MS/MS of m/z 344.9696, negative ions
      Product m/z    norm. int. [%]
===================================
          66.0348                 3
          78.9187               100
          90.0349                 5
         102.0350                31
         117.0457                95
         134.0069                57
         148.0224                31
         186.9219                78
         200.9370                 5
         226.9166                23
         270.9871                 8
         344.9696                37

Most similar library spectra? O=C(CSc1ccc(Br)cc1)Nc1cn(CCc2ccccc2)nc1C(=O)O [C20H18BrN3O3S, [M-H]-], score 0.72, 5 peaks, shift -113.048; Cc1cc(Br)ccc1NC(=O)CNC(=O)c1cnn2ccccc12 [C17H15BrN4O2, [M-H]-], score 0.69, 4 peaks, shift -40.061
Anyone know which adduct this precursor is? [M-H]-
Composition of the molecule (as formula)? C15H11BrN2OS
Main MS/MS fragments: 226.9166 C8H4BrOS-, 186.9219 C6H4BrS-, 148.0224 C8H6NS-, 134.0069 C7H4NS-, 117.0457 C7H5N2-, 102.0350 C7H4N-, 90.0349 C6H4N-, 78.9187 Br-
Are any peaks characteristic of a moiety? 78.9187 = bromide
How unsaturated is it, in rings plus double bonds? 11
Inferred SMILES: N#Cc1ccc(NC(=O)CSc2ccc(Br)cc2)cc1
Instrument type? Orbitrap ID-X, MSn scans merged into one pseudo-MS2
Energy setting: stepped or merged NCE 20/30/40/60
